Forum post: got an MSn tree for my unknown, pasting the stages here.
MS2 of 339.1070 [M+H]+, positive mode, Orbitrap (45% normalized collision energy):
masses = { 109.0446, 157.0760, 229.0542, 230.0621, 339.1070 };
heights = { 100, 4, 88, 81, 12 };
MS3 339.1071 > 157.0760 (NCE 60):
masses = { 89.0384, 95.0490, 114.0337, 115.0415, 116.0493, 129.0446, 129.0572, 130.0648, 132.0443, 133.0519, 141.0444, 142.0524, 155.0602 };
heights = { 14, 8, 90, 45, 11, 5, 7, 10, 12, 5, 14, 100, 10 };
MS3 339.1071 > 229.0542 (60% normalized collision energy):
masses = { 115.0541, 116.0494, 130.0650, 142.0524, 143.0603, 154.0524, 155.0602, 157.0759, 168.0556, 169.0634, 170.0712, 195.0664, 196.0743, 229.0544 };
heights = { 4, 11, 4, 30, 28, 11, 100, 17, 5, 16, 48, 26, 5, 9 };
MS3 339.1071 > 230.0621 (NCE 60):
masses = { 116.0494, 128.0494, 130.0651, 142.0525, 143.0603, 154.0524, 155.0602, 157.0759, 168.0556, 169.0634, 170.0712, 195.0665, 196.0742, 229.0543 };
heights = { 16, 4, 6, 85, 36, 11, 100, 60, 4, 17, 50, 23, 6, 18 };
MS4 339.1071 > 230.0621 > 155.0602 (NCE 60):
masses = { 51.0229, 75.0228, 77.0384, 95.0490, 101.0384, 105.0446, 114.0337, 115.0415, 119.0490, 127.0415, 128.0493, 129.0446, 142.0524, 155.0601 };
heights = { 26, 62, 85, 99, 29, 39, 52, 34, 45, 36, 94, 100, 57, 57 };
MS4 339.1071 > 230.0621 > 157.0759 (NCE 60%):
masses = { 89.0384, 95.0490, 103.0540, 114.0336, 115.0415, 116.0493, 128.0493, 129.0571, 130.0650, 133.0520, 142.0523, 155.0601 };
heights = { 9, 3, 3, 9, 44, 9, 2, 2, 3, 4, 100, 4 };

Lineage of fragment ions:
C18H16FN4S+ -(C7H7F)-> C11H9N4S+
C18H16FN4S+ -(C7H6F)-> C11H10N4S+
{"formula": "C18H15FN4S", "smiles": "Cn1c(SCc2ccc(F)cc2)nnc1-c1c[nH]c2ccccc12"}
